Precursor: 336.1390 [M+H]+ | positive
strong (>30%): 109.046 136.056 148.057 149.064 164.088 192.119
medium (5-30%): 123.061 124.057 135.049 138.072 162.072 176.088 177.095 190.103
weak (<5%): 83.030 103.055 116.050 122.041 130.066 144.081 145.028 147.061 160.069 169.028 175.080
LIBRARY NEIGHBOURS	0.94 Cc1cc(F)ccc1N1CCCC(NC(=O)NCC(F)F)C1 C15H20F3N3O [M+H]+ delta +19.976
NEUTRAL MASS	335.1313
FORMULA	C16H19ClFN5
RDBE	9
SMILES	Cc1cc(F)ccc1N1CCCC(Nc2ncnc(N)c2Cl)C1
INSTRUMENT	Bruker timsTOF Pro 2
COLLISION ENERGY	60 eV
CCS	181.3
